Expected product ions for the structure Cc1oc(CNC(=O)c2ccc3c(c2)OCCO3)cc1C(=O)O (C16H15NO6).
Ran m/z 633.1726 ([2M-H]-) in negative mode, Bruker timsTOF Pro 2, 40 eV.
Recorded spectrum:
{178.0515, 7} = C9H8NO3-|{244.0612, 3} = C13H10NO4-|{272.0925, 43} = C15H14NO4-|{316.0825, 100} = C16H14NO6-
Collision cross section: 248.9
